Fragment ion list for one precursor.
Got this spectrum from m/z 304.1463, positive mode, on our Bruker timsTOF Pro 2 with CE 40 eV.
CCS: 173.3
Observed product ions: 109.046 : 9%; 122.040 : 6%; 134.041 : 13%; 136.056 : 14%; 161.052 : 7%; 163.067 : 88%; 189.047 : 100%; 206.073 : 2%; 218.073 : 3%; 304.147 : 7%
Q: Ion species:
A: [M+H]+
Q: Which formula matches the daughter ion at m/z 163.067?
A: C9H8FN2+
Q: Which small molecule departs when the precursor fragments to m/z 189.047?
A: C6H13NO
Q: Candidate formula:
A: C16H18FN3O2
Q: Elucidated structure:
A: O=C(NCC1CCCOC1)c1cncn1-c1ccc(F)cc1
